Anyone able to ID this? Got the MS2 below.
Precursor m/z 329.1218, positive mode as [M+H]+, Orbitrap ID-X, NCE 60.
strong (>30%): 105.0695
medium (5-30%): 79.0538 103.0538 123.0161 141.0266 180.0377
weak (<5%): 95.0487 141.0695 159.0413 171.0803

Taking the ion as [M+H]+, the neutral mass is 329.1218 - 1.0073 = 328.1145 Da.
Tolerance 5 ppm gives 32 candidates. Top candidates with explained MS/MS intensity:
C12H12N10O2 +0.2 ppm, 97%
C14H15F3N4O2 -0.6 ppm, 100%
C12H20N6OS2 +1.6 ppm, 94%
C15H19F2N2O2P -2.1 ppm, 94%
C11H16N6O6 +4.2 ppm, 96%
best_formula=C14H15F3N4O2 ppm_error=-0.6 rdbe=8
Explained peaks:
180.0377 C5H5F3N3O+, loss of C9H11NO
105.0695 C8H9+, loss of C6H7F3N4O2
103.0538 C8H7+, loss of C6H9F3N4O2
79.0538 C6H7+, loss of C8H9F3N4O2
Matched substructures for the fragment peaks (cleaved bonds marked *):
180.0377 *Cn1nc(C(F)(F)F)n(C)c1=O
105.0695 *CCc1ccccc1
103.0538 *CCc1ccccc1
79.0538 *c1ccccc1
It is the C14H15F3N4O2 compound drawn as Cn1c(C(F)(F)F)nn(CC(=O)NCCc2ccccc2)c1=O.
